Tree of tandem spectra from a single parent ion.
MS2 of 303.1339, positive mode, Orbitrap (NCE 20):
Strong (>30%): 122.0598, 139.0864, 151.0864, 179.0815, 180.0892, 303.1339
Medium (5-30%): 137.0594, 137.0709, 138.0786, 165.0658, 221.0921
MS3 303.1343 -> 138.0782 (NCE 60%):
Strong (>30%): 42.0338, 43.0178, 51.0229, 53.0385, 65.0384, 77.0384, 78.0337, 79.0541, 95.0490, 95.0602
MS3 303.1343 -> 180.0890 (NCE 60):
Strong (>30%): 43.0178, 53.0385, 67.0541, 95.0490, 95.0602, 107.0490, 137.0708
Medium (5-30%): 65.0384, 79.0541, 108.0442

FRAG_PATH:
C16H19N2O4+ -(C9H9O3)-> C7H10N2O+
C16H19N2O4+ -(C7H7O2)-> C9H12N2O2+
Adduct: [M+H]+
Formula: C16H18N2O4
Smiles: COc1ccc(OCC(=O)NN=C(C)c2ccc(C)o2)cc1
